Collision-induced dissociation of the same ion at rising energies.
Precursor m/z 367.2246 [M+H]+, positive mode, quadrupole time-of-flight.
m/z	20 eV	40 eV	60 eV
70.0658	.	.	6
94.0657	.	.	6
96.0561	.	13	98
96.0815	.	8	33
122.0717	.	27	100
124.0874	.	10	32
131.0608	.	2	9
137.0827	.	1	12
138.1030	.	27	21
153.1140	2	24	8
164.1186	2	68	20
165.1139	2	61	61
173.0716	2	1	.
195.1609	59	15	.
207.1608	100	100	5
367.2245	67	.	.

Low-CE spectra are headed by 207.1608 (C11H19N4+); high-CE spectra are headed by 122.0717 (C6H8N3+).
- MolecularFormula: C20H26N6O
- SMILES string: CC(C)n1cnnc1C1CCCN(CCc2nc(-c3ccccc3)no2)C1
